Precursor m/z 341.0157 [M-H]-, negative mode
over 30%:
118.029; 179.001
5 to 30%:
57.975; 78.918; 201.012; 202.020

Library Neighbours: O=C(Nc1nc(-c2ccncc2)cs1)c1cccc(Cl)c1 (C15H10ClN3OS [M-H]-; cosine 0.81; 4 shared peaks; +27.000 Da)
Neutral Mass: 342.0230
Formula: C17H11ClN2O2S
Precursor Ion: C17H10ClN2O2S-
Groups: amide; benzene ring; thiazole; aryl chloride
Smiles: c1ccc(Cl)c(C(=O)Nc2nc3c(s2)COc2ccccc2-3)c1
Instrument: Orbitrap ID-X
Collision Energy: NCE 60%
